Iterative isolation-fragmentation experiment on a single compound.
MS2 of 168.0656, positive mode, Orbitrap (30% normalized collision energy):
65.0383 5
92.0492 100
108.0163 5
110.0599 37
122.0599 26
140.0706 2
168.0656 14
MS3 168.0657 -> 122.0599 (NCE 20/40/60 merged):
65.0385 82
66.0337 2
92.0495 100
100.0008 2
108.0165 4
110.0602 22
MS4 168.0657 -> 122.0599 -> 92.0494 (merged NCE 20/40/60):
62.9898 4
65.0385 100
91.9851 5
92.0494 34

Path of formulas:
C8H10NO3+ -(CH2O2)-> C7H8NO+ -(CH2O)-> C6H6N+
adduct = [M+H]+
formula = C8H9NO3
smiles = COc1cc(C)cnc1C(=O)O
